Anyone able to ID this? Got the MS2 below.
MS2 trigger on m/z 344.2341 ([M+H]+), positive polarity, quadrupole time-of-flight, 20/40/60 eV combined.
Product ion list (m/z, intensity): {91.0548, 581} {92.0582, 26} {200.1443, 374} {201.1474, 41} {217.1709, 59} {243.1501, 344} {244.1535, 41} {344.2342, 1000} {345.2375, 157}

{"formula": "C20H29N3O2", "smiles": "O=C(NCC1CCCO1)NC1CC2CCC(C1)N2Cc1ccccc1"}
